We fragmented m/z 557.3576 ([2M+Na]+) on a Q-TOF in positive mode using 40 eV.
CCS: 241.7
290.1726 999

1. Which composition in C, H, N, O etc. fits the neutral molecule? C15H25NO3
